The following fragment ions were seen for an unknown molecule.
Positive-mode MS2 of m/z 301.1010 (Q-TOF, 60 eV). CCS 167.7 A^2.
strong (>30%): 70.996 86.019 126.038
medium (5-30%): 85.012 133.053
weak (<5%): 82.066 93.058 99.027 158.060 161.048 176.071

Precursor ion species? [M+H]+. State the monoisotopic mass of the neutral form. 300.0932. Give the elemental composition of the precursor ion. C16H17N2O2S+. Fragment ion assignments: 176.071 C10H10NO2+; 161.048 C9H7NO2+; 133.053 C8H7NO+; 126.038 C6H8NS+. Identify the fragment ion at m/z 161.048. C9H7NO2+. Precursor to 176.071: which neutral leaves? C6H7NS. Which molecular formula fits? C16H16N2O2S. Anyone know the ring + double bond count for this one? 10. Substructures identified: methoxy, benzene ring, pyridine, thiazole. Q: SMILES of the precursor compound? COc1ccc2c(OCc3nc(C)c(C)s3)ccnc2c1.
